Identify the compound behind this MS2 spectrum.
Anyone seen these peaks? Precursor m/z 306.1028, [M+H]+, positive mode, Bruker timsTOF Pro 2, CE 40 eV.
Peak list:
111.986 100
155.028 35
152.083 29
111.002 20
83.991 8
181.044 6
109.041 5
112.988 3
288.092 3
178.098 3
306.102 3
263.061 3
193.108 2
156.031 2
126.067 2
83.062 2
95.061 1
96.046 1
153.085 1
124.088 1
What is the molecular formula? C13H15N5O2S
Resolved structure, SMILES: COc1ccnc(N2CCN(C(=O)c3cscn3)CC2)n1
